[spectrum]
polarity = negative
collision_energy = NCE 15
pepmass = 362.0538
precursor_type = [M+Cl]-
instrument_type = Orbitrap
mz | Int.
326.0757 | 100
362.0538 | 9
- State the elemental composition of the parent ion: C14H12ClF3N3O3-
- Which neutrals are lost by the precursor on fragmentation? ClH (hydrogen chloride) to 326.0757
- Based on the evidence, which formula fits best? C14H12F3N3O3
- Rings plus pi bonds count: 9
- Structure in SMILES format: Cc1cc(C(F)(F)F)nn1CC(=O)Nc1ccc2c(c1)OCO2
- Library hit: N-(1,3-benzodioxol-5-yl)-2-[5-methyl-3-(trifluoromethyl)-1H-pyrazol-1-yl]acetamide
